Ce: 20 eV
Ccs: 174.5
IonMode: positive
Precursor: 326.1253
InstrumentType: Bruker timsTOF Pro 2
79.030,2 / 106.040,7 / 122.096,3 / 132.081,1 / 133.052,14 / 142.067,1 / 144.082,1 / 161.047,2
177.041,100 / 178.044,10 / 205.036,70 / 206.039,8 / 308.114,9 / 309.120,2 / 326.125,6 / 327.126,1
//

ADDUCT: [M+H]+
FORMULA: C16H15N5O3
NAME: N-(2,3-dimethylphenyl)-2-[5-oxo-3-(pyrimidin-2-yl)-4,5-dihydro-1,2,4-oxadiazol-4-yl]acetamide
SMILES: Cc1cccc(NC(=O)Cn2c(-c3ncccn3)noc2=O)c1C
